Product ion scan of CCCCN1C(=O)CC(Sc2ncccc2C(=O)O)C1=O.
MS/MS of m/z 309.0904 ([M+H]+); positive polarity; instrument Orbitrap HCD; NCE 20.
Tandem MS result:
[309.090,24%] "C14H17N2O4S+"; [291.080,13%] "C14H15N2O3S+"; [208.007,3%] "C9H6NO3S+"; [156.011,100%] "C6H6NO2S+"; [154.086,23%] "C8H12NO2+"; [138.001,22%] "C6H4NOS+"
